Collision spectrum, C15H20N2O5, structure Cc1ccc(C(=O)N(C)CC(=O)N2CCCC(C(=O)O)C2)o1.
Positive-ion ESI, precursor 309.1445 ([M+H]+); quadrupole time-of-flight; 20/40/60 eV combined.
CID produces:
180.065 (999), 95.051 (264), 152.073 (155), 177.110 (42), 151.100 (39), 241.148 (39)
CCS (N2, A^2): 244.9
